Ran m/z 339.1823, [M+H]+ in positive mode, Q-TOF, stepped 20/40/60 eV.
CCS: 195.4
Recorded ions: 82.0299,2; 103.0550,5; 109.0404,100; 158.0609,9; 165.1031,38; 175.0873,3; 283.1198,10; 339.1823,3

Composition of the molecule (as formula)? C19H22N4O2. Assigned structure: Cc1nn(C(C)(C)C)cc1C(=O)NCc1ncc(-c2ccccc2)o1.
